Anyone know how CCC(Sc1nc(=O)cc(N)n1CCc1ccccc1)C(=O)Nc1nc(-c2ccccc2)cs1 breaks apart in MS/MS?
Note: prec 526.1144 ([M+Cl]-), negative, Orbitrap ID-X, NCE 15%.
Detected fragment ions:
strong (>30%): 277.048 [C13H13N2OS2-] 490.140 [C25H24N5O2S2-]
medium (5-30%): 210.034 [C8H8N3O2S-] 244.054 314.097 [C16H16N3O2S-] 386.076 388.125
weak (<5%): 65.998
